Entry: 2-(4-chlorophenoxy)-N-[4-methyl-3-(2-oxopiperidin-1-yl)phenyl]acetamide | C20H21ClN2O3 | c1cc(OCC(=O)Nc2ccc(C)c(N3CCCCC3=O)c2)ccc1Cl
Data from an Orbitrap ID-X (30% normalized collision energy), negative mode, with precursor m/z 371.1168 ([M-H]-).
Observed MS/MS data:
126.9957 100 "C6H4ClO-"; 313.1112 94 "C18H18ClN2O-"; 204.1030 13 "C12H14NO2-"; 371.1164 12 "C20H20ClN2O3-"; 126.0117 3; 166.9906 2 "C8H4ClO2-"; 203.1190 2 "C12H15N2O-"
